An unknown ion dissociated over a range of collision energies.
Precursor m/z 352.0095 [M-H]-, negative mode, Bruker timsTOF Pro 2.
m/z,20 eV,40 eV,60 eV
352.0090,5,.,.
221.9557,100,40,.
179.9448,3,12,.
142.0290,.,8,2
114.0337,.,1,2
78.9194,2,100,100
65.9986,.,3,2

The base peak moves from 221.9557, C9H5BrNO-, at the lowest energy to 78.9194, Br-, at the highest.
What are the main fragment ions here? 221.9557 C9H5BrNO-, 78.9194 Br-
Top-ranked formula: C17H12BrN3O
Identified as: 4-({[5-(3-bromophenyl)-1,3-oxazol-2-yl]methyl}amino)benzonitrile
Please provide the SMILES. N#Cc1ccc(NCc2ncc(-c3cccc(Br)c3)o2)cc1
